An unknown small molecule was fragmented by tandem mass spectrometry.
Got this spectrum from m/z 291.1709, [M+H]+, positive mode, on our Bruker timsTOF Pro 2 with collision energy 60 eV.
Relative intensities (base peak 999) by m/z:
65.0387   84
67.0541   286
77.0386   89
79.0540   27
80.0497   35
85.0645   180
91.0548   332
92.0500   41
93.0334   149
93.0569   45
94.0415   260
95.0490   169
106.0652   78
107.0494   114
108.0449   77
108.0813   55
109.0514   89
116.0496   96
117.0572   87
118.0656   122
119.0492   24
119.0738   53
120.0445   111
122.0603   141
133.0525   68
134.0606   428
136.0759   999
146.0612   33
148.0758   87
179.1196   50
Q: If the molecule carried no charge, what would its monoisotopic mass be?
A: 290.1630
Q: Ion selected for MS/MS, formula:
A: C16H23N2O3+
Q: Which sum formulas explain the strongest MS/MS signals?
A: 136.0759 C8H10NO+, 134.0606 C8H8NO+, 94.0415 C6H6O+, 85.0645 C5H9O+, 67.0541 C5H7+
Q: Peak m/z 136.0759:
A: C8H10NO+
Q: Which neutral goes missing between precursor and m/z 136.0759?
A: C8H13NO2
Q: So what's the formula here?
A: C16H22N2O3
Q: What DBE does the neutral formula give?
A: 7
Q: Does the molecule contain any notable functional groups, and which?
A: amide, phenol, alcohol, aniline nitrogen, benzene ring, piperazine
Q: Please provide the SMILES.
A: O=C(N1CCN(c2cccc(O)c2)CC1)C1(O)CCCC1
